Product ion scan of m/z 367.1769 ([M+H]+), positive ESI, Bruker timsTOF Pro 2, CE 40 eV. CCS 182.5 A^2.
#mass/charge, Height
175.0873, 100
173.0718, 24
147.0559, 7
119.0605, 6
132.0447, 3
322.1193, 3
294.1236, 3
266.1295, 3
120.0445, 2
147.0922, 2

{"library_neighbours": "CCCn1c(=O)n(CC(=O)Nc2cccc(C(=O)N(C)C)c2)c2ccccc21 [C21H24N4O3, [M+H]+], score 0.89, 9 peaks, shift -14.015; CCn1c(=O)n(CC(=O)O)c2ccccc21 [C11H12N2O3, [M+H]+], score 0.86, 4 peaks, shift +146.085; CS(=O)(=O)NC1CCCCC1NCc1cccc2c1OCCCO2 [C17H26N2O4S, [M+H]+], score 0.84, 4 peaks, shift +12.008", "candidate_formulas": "C12H24ClFN8O2 (+0.4 ppm), C20H22N4O3 (+1.2 ppm), C16H27FO8 (+1.7 ppm), C25H22N2O (-9.8 ppm); 67 CHNOPSFCl formulas within 10 ppm", "formula": "C20H22N4O3", "fragments": "175.0873 C10H11N2O+, 173.0718 C10H9N2O+, 147.0559 C8H7N2O+, 132.0447 C8H6NO+, 119.0605 C7H7N2+", "smiles": "CCNC(=O)c1cccc(NC(=O)Cn2c(=O)n(CC)c3ccccc32)c1"}
